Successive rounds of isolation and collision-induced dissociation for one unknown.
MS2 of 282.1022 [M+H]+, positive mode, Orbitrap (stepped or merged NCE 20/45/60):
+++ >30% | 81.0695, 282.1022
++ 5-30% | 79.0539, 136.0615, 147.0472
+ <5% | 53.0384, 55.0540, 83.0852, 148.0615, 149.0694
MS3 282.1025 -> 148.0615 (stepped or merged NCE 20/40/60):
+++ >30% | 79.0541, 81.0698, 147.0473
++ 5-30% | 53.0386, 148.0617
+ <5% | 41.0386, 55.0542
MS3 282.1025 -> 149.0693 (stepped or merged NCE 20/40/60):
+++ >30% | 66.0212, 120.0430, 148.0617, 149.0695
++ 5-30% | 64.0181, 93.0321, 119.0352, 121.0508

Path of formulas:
C11H16N5O2S+ -(C5H10O2S)-> C6H6N5+
C11H16N5O2S+ -(C5H9O2S)-> C6H7N5+
1. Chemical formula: C11H15N5O2S
2. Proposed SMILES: O=S1(=O)CCC(CNc2ncnc3[nH]ncc23)CC1
